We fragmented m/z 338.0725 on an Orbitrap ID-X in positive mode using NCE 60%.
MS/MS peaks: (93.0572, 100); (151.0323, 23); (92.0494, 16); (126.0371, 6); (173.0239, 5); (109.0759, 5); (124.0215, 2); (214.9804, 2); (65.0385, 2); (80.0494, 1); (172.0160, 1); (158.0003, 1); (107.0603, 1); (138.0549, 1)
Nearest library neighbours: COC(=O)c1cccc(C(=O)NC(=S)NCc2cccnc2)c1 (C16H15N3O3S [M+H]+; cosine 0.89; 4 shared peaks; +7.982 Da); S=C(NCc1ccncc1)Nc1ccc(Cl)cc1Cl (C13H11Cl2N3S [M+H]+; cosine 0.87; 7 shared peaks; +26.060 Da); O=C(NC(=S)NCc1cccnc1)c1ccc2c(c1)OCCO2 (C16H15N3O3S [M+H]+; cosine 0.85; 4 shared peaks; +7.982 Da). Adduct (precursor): [M+H]+. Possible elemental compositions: C15H16ClN3O2S (+0.1 ppm), C7H18Cl2FN7OS (-0.7 ppm), C10H13F2N5O4S (-1.2 ppm); 48 CHNOPSFCl formulas within 5 ppm. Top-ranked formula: C15H16ClN3O2S. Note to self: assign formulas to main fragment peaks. 173.0239 C7H8ClNO2+, 151.0323 C7H7N2S+, 109.0759 C6H9N2+, 93.0572 C6H7N+, 92.0494 C6H6N+. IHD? 9. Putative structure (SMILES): COc1cc(NC(=S)NCc2cccnc2)c(OC)cc1Cl. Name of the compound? 1-(4-chloro-2,5-dimethoxyphenyl)-3-(pyridin-3-ylmethyl)thiourea.
